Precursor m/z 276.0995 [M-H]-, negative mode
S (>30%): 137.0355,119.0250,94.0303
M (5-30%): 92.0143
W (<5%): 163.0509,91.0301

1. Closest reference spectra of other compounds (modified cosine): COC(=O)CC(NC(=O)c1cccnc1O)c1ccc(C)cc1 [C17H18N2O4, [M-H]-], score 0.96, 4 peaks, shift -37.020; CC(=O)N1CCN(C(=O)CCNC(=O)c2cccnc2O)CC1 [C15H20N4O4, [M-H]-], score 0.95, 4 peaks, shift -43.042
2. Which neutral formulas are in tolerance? C8H18F3N3O2S (-1.5 ppm), C13H15N3O4 (+1.9 ppm), C12H18F2NO2P (+8.9 ppm); 21 CHNOPSFCl formulas within 10 ppm
3. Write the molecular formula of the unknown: C13H15N3O4
4. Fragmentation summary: 163.0509 C8H7N2O2-; 137.0355 C6H5N2O2-; 119.0250 C6H3N2O-; 94.0303 C5H4NO-; 92.0143 C5H2NO-
5. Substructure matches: amide, imide, pyridine
6. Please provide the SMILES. CC(C)N1C(=O)CC(NC(=O)c2cccnc2O)C1=O
7. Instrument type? Bruker timsTOF Pro 2
8. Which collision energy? 40 eV
9. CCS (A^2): 165.1
